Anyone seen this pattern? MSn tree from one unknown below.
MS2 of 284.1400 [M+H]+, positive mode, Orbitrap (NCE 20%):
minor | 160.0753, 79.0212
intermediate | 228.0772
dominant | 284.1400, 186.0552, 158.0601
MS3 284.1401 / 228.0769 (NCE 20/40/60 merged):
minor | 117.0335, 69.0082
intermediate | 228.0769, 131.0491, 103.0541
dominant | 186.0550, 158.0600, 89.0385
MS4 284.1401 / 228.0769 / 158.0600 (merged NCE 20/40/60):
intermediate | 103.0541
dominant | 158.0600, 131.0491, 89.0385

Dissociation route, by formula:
C16H18N3O2+, minus C4H8 gives C12H10N3O2+, minus C2H2N2O gives C10H8NO+
- Molecular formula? C16H17N3O2
- Suggested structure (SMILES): CC(C)Cc1noc(-c2cc3ccccc3c(=O)n2C)n1
